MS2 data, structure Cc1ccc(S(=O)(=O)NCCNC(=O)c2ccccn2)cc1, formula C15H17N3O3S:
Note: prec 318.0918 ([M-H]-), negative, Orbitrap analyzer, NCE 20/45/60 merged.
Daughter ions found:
mz,intensity
41.9980,7
79.9805,4
106.0654,36
107.0496,3
121.0401,8
170.0273,100
318.0916,71
